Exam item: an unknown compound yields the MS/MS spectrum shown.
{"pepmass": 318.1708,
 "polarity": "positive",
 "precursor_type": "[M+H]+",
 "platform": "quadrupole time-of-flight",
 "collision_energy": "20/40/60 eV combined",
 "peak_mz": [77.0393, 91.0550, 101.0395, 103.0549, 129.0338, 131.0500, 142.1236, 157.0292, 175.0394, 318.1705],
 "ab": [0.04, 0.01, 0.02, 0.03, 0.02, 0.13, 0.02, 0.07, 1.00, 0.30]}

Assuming [M+H]+, subtracting the adduct gives 318.1708 - 1.0073 = 317.1635 Da for the neutral.
Note: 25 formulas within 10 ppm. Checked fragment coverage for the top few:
C18H23NO4 +2.6 ppm, 100%
C16H25F2NOS +3.3 ppm, 82%
C8H21F2N7O4 +3.8 ppm, 82%
C12H24N5O3P +5.8 ppm, 82%
C18H23NO4 was retained as the molecular formula: +2.6 ppm, RDBE 8, best fragment agreement.
Identify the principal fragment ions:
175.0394 C10H7O3+, loss of C8H17NO
157.0292 C10H5O2+, loss of C8H19NO2
131.0500 C9H7O+, loss of C9H17NO3
77.0393 C6H5+, loss of C12H19NO4; phenyl
Annotation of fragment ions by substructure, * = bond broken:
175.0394 *Cc1ccc2oc(C(=O)O)cc2c1
157.0292 *Cc1ccc2oc(C(*)=O)cc2c1
131.0500 *Cc1ccc2oc(*)cc2c1
Structure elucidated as CC(C)COC1CCN(Cc2ccc3oc(C(=O)O)cc3c2)C1; its formula is C18H23NO4.
